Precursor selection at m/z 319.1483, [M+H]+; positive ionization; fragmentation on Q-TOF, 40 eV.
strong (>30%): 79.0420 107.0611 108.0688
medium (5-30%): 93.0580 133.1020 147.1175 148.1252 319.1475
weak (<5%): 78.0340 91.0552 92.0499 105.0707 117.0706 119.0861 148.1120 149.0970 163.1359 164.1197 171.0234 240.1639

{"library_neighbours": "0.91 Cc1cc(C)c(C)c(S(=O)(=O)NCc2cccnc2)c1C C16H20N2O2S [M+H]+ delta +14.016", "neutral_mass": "318.1402", "formula": "C17H22N2O2S", "precursor_ion": "C17H23N2O2S+", "groups": "sulfonamide, benzene ring, pyridine", "smiles": "Cc1c(C)c(C)c(S(=O)(=O)NCc2cccnc2)c(C)c1C"}
